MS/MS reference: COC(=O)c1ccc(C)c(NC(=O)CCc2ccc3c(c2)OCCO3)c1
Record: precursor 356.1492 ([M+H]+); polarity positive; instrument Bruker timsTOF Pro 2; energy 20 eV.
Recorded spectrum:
93.071 : 3 C7H9+, 134.059 : 6 C8H8NO+, 136.075 : 3 C8H10NO+, 147.044 : 10 C9H7O2+, 149.060 : 92 C9H9O2+, 166.086 : 38 C9H12NO2+, 189.056 : 5 C11H9O3+, 191.071 : 100 C11H11O3+, 324.124 : 100 C19H18NO4+, 356.149 : 25 C20H22NO5+
Ion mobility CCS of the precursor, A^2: 190.5
